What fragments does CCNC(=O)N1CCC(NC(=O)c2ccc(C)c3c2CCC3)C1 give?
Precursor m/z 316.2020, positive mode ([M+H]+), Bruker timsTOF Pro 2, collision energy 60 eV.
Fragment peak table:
# >30%
91.0549,131.0859,116.0624,159.0815
# 5-30%
115.0548,129.0704,128.0623
# <5%
103.0548,105.0708,158.0967
CCS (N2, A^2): 181.8
